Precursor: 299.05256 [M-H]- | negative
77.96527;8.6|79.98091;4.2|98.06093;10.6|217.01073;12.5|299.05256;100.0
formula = C12H16N2O3S2
fragments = 217.01073 C7H9N2O2S2-; 98.06093 C5H8NO-; 77.96527 NO2S-
rdbe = 6
groups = amide; sulfonamide; thiophene
smiles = O=C(CC1CC1)NS(=O)(=O)N1CCc2sccc2C1
instrument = Orbitrap ID-X
collision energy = NCE 20
